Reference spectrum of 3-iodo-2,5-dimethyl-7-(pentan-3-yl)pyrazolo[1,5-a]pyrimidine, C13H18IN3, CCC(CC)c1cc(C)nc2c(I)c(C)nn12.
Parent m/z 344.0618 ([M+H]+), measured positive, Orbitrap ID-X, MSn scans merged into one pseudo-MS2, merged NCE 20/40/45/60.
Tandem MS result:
161.107 ... 0.96, 169.076 ... 0.62 [C11H9N2+], 173.095 ... 0.34, 188.118 ... 1.00 [C11H14N3+], 200.131 ... 0.96 [C13H16N2+],
202.134 ... 0.91 [C12H16N3+], 299.999 ... 0.68 [C10H11IN3+], 344.061 ... 1.00 [C13H19IN3+]
